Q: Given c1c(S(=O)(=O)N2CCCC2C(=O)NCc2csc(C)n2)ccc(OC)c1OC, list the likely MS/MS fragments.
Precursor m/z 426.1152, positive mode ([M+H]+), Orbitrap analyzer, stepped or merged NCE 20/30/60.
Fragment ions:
abundant [>30%]: 70.0650 112.0214 155.0702 165.0660 201.0217 270.0797 426.1150 | less abundant [5-30%]: 70.9949 79.0542 137.0598 153.0546 312.0361
